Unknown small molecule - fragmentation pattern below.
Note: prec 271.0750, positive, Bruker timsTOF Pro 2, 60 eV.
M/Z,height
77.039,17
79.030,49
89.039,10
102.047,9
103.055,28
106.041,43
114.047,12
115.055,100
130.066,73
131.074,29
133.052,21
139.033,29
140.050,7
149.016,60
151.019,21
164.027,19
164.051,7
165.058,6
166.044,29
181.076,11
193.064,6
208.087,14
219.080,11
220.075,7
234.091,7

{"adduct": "[M+H]+", "formula": "C14H11ClN4", "smiles": "N#Cc1nccnc1N1CCc2cc(Cl)ccc2C1"}
